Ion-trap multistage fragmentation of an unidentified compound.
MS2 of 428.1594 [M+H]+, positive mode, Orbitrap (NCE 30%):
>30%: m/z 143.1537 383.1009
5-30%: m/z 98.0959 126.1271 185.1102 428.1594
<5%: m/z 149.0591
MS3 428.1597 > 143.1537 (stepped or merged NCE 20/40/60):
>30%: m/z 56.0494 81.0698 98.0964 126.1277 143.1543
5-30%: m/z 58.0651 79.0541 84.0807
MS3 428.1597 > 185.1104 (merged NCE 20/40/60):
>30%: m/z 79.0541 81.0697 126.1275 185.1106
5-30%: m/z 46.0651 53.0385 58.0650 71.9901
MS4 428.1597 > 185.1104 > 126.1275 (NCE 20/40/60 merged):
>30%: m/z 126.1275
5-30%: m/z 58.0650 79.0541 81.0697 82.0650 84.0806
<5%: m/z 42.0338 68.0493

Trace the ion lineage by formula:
C18H24F6N3S+ -(C10H5F6NS)-> C8H19N2+
C18H24F6N3S+ -(C9H7F6N)-> C9H17N2S+ -(CHNS)-> C8H16N+
Question: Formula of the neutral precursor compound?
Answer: C18H23F6N3S
Question: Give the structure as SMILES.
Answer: CN(C)C1CCCCC1NC(=S)NCc1cc(C(F)(F)F)cc(C(F)(F)F)c1
